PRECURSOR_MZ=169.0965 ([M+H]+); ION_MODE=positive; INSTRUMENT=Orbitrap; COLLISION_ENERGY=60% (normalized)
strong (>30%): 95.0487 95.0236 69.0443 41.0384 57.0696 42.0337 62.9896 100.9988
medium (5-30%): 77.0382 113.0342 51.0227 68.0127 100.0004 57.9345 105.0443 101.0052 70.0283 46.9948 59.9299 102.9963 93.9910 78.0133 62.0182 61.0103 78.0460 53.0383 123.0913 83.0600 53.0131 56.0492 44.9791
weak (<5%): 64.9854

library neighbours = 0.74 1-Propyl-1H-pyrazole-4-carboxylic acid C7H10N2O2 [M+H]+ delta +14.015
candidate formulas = C8H12N2O2 (-3.9 ppm)
formula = C8H12N2O2
precursor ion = C8H13N2O2+
fragments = 113.0342 C4H5N2O2+, 95.0236 C4H3N2O+, 69.0443 C3H5N2+, 57.0696 C4H9+, 41.0384 C3H5+
